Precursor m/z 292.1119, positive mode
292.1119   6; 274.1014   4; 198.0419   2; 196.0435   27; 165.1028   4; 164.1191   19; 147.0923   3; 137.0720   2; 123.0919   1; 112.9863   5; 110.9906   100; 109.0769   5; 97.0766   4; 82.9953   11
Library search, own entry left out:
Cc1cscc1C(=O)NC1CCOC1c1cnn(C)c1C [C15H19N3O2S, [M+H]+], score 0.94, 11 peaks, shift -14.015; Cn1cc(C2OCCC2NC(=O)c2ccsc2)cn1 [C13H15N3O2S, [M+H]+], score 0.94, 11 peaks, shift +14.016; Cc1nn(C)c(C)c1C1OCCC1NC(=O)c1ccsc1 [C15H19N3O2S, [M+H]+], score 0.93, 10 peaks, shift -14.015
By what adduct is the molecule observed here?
[M+H]+
What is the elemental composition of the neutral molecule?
C14H17N3O2S
What's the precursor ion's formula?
C14H18N3O2S+
Interpreted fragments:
274.1014 C14H16N3OS+, 196.0435 C9H10NO2S+, 165.1028 C9H13N2O+, 164.1191 C9H14N3+, 110.9906 C5H3OS+, 109.0769 C6H9N2+, 97.0766 C5H9N2+, 82.9953 C4H3S+
Neutral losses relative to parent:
H2O (water) to 274.1014
Predicted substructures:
amide; thiophene; pyrazole
Predicted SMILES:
Cc1c(C2OCCC2NC(=O)c2ccsc2)cnn1C
Name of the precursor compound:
N-[(2R,3S)-2-(1,5-dimethyl-1H-pyrazol-4-yl)oxolan-3-yl]thiophene-3-carboxamide
Which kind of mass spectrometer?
Bruker timsTOF Pro 2
Which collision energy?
20/40/60 eV combined
CCS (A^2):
169.8
